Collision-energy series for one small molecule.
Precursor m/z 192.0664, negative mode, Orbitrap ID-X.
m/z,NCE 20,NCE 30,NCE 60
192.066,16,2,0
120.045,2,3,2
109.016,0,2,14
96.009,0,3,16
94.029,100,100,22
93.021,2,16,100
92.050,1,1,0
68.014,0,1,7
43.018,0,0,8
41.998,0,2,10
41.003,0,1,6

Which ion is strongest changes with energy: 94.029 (C5H4NO-) at the low end, 93.021 (C5H3NO-) at the high end.
ADDUCT: [M-H]-
FORMULA: C10H11NO3
NAME: 2-cyclobutoxypyridine-4-carboxylic acid
SMILES: O=C(O)c1ccnc(OC2CCC2)c1
